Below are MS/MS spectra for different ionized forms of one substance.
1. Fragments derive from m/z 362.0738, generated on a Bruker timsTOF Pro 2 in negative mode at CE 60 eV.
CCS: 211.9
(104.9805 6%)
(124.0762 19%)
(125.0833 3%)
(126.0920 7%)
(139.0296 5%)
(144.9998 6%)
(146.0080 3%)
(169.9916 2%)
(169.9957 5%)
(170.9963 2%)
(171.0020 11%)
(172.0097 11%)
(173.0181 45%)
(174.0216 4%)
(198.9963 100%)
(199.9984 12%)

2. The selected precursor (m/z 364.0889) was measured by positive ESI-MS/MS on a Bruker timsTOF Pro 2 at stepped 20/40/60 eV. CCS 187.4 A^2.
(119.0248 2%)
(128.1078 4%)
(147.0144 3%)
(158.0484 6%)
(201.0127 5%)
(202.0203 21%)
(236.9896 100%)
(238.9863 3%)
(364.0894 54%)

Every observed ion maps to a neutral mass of 363.0811 from 362.0738 as [M-H]-; 363.0816 from 364.0889 as [M+H]+.
Anyone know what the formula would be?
C17H18ClN3O2S
Exercise: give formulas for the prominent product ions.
from the [M-H]- precursor, 173.0181 C9H5N2S-; 172.0097 C9H4N2S-; 171.0020 C9H3N2S-; 126.0920 C7H12NO-; 124.0762 C7H10NO-
Propose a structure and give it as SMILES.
O=C(Nc1ccc(-c2ccc(Cl)s2)nc1)N1CCC2CCC(O)C21
